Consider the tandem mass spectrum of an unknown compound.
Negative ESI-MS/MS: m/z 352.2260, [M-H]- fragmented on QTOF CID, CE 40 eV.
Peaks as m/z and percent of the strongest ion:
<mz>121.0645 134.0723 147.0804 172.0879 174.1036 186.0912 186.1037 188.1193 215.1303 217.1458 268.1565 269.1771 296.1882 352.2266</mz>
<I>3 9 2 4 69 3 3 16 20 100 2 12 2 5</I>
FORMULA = C19H27N7
GROUPS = tertiary amine, pyrrolidine
SMILES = c1c(CN2CC(c3nc(C4CC4)n[nH]3)C(C3CC3)C2)nnn1C1CCC1
